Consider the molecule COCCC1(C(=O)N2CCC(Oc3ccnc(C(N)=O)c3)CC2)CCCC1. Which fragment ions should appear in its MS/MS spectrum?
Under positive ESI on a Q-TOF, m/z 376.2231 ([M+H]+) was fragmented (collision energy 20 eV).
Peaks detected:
abundant (>30%) | 344.1967 [C19H26N3O3+], 155.1071 [C9H15O2+], 127.1120 [C8H15O+], 95.0856 [C7H11+]
less abundant (5-30%) | 139.0505 [C6H7N2O2+]
low abundance (<5%) | 238.1812 [C14H24NO2+], 376.2249 [C20H30N3O4+], 153.0656 [C7H9N2O2+], 293.1500
CCS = 187.4
